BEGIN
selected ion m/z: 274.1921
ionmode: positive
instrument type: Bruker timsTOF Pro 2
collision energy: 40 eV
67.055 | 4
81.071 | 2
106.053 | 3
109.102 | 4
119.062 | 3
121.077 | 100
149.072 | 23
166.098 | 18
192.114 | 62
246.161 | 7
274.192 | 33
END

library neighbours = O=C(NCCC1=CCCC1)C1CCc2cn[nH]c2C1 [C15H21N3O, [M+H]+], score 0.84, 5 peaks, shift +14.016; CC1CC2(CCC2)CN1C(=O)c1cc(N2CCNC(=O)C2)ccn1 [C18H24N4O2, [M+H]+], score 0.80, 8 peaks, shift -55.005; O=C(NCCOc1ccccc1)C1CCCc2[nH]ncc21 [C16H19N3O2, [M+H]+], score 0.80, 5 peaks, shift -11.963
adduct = [M+H]+
formula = C16H23N3O
rdbe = 7
groups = amide; imidazole
smiles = O=C(NC1CCC12CCCC2)C1CCn2ccnc2C1
name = N-{spiro[3.4]octan-1-yl}-5H,6H,7H,8H-imidazo[1,2-a]pyridine-7-carboxamide
